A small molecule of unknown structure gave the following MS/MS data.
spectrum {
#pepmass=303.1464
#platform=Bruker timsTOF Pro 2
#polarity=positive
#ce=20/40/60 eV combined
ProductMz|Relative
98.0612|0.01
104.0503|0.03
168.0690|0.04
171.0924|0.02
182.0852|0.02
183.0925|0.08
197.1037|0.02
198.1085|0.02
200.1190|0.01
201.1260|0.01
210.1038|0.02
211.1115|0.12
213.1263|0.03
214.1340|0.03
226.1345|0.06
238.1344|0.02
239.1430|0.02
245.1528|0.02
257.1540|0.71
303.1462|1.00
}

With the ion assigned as [M+H]+, the free molecule has mass 303.1464 - 1.0073 = 302.1391.
Searched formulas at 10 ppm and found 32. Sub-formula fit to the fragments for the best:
C13H23N2O4P -1.4 ppm, 86%
C15H18N4O3 +4.1 ppm, 98%
C9H19N8O2P +7.5 ppm, 90%
Flag: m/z 226.1345 has no C9H19N8O2P-derived formula; C15H18N4O3 gives C14H16N3+.
C15H18N4O3 is favoured by the fragmentation data (+4.1 ppm; RDBE 9).
Explaining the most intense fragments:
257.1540 C15H19N3O+, loss of a nitro radical (NO2)
226.1345 C14H16N3+, loss of CH3NO3
214.1340 C13H16N3+, loss of C2H3NO3
183.0925 C12H11N2+, loss of C3H8N2O3
These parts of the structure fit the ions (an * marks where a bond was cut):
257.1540 *c1ccc(-c2nc(CC)cc(N(C)CCO)n2)cc1
226.1345 *CN(C)c1cc(CC)nc(-c2ccc(*)cc2)n1
214.1340 *c1ccc(-c2nc(CC)cc(N(*)C)n2)cc1
183.0925 *c1ccc(-c2nc(*)cc(CC)n2)cc1
With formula C15H18N4O3, the structure that explains the spectrum is CCc1cc(N(C)CCO)nc(-c2ccc([N+](=O)[O-])cc2)n1.
